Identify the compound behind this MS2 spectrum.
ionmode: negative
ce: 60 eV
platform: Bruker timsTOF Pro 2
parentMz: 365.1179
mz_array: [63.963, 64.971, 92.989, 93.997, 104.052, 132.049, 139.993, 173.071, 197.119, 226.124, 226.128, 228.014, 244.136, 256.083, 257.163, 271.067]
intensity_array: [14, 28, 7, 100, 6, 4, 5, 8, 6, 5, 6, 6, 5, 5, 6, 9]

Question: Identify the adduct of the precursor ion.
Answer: [M-H]-
Question: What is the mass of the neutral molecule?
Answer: 366.1249
Question: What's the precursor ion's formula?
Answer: C17H21N2O5S-
Question: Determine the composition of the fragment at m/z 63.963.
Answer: O2S-
Question: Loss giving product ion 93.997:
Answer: C16H17NO3
Question: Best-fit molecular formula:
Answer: C17H22N2O5S
Question: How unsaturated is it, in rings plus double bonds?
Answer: 8
Question: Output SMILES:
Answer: CNS(=O)(=O)c1cccc(C(=O)N2C(C(=O)O)CC3CCCCC32)c1
Question: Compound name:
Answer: 1-[3-(methylsulfamoyl)benzoyl]-octahydro-1H-indole-2-carboxylic acid
